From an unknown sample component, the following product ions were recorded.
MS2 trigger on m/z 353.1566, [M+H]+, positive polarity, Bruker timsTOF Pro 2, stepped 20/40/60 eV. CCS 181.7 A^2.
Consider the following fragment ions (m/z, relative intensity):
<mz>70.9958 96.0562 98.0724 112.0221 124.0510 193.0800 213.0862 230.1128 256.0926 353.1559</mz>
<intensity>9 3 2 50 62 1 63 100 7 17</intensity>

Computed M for [M+H]+: 353.1566 - 1.0073 = 352.1493
Elemental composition C15H21FN6OS (+3.3 ppm, RDBE 8), picked from 62 formulas within 10 ppm.
Given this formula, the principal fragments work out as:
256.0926 C11H15FN3OS+, loss of C4H7N3
230.1128 C10H17FN3S+, loss of C5H5N3O
213.0862 C10H14FN2S+, loss of C5H8N4O
124.0510 C5H6N3O+, loss of C10H16FN3S
Substructure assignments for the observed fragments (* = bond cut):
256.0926 *C(=O)NCC1CC(F)CN1Cc1csc(C)n1
230.1128 *NCC1CC(F)CN1Cc1csc(C)n1
213.0862 *CC1CC(F)CN1Cc1csc(C)n1
124.0510 *C(=O)Nc1ccnn1C
The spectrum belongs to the C15H21FN6OS compound Cc1nc(CN2CC(F)CC2CNC(=O)Nc2ccnn2C)cs1.
